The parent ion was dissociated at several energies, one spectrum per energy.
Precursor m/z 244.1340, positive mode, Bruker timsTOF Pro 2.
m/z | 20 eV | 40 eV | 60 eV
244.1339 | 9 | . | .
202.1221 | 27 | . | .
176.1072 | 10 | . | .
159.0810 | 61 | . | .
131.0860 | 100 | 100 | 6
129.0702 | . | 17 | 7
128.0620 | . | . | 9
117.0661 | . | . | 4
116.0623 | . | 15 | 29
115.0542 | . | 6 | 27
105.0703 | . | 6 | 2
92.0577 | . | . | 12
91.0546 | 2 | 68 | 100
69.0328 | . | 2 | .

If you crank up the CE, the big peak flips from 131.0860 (C10H11+) to 91.0546 (C7H7+).
Ionization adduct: [M+H-H2O]+. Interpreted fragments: 202.1221 C13H16NO+, 176.1072 C11H14NO+, 159.0810 C11H11O+, 131.0860 C10H11+, 129.0702 C10H9+, 116.0623 C9H8+, 115.0542 C9H7+, 91.0546 C7H7+. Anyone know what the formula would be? C15H19NO3. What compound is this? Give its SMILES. O=C(NC1(c2ccccc2)CCC1)C1COCCO1. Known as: N-(1-phenylcyclobutyl)-1,4-dioxane-2-carboxamide.
